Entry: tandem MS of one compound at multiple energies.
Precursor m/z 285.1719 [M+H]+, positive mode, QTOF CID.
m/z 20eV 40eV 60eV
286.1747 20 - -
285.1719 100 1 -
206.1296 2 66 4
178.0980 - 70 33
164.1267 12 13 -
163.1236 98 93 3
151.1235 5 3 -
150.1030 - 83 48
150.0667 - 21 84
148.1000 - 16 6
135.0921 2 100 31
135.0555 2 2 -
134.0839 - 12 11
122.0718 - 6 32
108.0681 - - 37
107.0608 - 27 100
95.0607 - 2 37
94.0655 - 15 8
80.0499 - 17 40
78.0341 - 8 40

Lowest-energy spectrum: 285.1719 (C16H21N4O+) on top. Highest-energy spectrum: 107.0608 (C6H7N2+) on top.
Q: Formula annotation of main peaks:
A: 206.1296 C11H16N3O+; 178.0980 C9H12N3O+; 163.1236 C10H15N2+; 150.1030 C8H12N3+; 148.1000 C9H12N2+; 135.0921 C8H11N2+; 134.0839 C8H10N2+; 108.0681 C6H8N2+
Q: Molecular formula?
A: C16H20N4O
Q: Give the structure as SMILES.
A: CCN(CC)c1ccc(CNC(=O)c2ccccn2)cn1
